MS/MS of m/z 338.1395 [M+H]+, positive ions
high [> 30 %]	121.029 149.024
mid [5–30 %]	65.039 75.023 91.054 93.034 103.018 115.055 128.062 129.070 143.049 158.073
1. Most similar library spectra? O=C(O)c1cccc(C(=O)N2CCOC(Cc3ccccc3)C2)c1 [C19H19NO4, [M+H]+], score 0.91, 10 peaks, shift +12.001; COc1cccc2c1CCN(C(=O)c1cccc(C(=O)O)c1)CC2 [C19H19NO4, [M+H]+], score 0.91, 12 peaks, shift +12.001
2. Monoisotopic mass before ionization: 337.1314
3. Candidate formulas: C20H19NO4 (+2.4 ppm), C14H28NO2PS2 (+6.9 ppm), C13H21F6NS (+6.9 ppm); 56 CHNOPSFCl formulas within 10 ppm
4. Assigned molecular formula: C20H19NO4
5. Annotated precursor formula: C20H20NO4+
6. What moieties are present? carboxylic acid; amide; methoxy; benzene ring
7. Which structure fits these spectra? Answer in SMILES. COc1ccc2c(c1)C1(CC1)CN(C(=O)c1ccc(C(=O)O)cc1)C2
8. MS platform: Bruker timsTOF Pro 2
9. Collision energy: 60 eV
10. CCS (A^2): 185.7
